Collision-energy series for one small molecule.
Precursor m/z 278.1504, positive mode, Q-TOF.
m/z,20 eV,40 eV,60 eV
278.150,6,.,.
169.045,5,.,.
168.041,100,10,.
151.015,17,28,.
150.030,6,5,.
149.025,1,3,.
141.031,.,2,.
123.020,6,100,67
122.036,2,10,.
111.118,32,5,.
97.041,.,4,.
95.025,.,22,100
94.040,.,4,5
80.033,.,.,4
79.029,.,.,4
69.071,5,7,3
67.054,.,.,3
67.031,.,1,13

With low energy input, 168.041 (C6H6N3O3+) is the prominent product ion; with high energy input, 95.025 (C4H3N2O+) is.
ADDUCT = [M+H]+
FRAGMENTS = 168.041 C6H6N3O3+; 151.015 C6H3N2O3+; 123.020 C5H3N2O2+; 122.036 C5H4N3O+; 111.118 C8H15+; 95.025 C4H3N2O+
FORMULA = C14H19N3O3
SMILES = CC(NC(=O)c1cnc(C(=O)O)cn1)C1CCCCC1
NAME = 5-[(1-cyclohexylethyl)carbamoyl]pyrazine-2-carboxylic acid
